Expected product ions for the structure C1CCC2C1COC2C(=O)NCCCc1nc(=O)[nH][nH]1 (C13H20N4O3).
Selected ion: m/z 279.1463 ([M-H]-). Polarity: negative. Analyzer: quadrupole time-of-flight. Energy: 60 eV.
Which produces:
> 30 %:
141.0784
5–30 %:
154.0876; 124.0778; 124.0743; 124.0526; 110.0363
≤ 5 %:
139.0633
CCS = 163.4
